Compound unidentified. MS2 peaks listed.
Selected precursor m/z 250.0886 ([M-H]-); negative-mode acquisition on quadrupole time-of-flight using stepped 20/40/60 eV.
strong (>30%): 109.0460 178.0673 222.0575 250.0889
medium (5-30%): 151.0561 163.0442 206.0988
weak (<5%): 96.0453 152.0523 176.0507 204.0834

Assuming [M-H]-, what neutral mass results? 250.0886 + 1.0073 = 251.0959 Da.
Q: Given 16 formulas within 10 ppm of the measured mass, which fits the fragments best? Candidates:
C13H14FNO3 +0.4 ppm, 95%
C6H11F2N7O2 +6.6 ppm, 72%
C8H17N3O4S +7.6 ppm, 52%
Top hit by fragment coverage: C13H14FNO3 [+0.4 ppm, RDBE 7]
Fragment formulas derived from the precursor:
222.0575 C11H9FNO3-, loss of ethylene (C2H4)
206.0988 C12H13FNO-, loss of carbon dioxide (CO2)
178.0673 C10H9FNO-, loss of C3H4O2
163.0442 C9H6FNO-, loss of C4H7O2
109.0460 C7H6F-, loss of C6H7NO3
Substructure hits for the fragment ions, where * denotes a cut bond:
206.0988 *C1(NC(=O)c2ccc(F)c(C)c2)CCC1
109.0460 *c1ccc(F)c(C)c1
Everything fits 1-(4-fluoro-3-methylbenzamido)cyclobutane-1-carboxylic acid, C13H14FNO3, SMILES Cc1cc(C(=O)NC2(C(=O)O)CCC2)ccc1F.
